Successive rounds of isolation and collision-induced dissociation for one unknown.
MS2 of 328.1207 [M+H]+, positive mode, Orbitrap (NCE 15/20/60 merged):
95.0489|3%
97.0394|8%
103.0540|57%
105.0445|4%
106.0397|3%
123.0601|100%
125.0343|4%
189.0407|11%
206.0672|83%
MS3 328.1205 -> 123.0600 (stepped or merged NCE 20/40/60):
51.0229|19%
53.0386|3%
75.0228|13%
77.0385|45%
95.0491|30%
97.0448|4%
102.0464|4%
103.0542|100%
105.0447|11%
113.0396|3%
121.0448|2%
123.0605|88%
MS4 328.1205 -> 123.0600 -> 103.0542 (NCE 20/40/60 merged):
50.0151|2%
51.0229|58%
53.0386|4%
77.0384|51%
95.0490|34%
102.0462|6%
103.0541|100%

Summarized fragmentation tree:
C16H15FN5O2+ -(C8H7N5O2)-> C8H8F+ -(FH)-> C8H7+
FORMULA	C16H14FN5O2
NAME	N-[1-(4-FLUOROPHENYL)ETHYL]-2-[5-(PYRAZIN-2-YL)-1,3,4-OXADIAZOL-2-YL]ACETAMIDE
SMILES	CC(NC(=O)Cc1nnc(-c2cnccn2)o1)c1ccc(F)cc1
